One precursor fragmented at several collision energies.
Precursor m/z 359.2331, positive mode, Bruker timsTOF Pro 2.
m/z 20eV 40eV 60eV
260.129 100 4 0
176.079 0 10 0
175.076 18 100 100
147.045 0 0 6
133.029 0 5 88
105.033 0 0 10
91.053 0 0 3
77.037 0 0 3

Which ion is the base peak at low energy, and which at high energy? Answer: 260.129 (C15H18NO3+) and 175.076 (C11H11O2+), respectively.
Adduct	[M+H]+
Fragments	260.129 C15H18NO3+; 175.076 C11H11O2+; 133.029 C8H5O2+; 105.033 C7H5O+
Formula	C21H30N2O3
Smiles	CCN(CC(=O)N1CCCCCC1)C(=O)c1cccc2c1OCC2(C)C
